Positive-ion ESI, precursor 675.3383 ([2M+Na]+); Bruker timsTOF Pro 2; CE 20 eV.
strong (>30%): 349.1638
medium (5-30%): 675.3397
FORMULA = C18H22N4O2
PRECURSOR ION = C36H44N8NaO4+
